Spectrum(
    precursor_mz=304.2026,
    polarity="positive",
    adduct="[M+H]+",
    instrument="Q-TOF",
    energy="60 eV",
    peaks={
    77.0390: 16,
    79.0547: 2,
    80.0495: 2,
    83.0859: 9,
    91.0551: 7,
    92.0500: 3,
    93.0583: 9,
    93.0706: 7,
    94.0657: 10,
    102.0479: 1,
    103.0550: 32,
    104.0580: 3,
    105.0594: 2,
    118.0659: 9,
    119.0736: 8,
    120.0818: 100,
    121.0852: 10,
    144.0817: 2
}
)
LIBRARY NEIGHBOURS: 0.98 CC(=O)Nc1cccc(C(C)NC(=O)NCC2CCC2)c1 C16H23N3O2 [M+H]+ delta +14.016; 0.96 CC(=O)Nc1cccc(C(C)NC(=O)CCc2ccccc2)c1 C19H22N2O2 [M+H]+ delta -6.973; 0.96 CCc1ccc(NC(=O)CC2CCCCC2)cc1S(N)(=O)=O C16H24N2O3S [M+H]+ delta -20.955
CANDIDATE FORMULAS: C14H26FN3O3 (-1.6 ppm), C17H25N3O2 (+2.1 ppm), C16H30ClNO2 (-3.9 ppm), C12H26ClN7 (+5.0 ppm), C12H23F2N7 (-9.8 ppm); 10 CHNOPSFCl formulas within 10 ppm
FORMULA: C17H25N3O2
DIAGNOSTIC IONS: 91.0551 = benzyl/tropylium, 77.0390 = phenyl
SMILES: CC(=O)Nc1cccc(C(C)NC(=O)NC2CCCCC2)c1
